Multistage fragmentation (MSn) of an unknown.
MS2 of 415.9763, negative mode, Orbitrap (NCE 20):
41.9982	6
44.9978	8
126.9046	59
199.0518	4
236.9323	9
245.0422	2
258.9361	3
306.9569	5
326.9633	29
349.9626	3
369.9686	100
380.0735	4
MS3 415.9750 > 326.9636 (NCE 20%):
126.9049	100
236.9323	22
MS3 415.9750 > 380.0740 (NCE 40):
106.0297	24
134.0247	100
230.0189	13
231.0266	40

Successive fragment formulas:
C10H12FIN3O6- -(C2H3NO3)-> C8H9FIN2O3-
Precursor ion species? [M+HCOO]-
Assigned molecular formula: C9H11FIN3O4
SMILES: Nc1nc(=O)n(C2OC(CO)C(O)C2F)cc1I
Chemical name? Fiacitabine
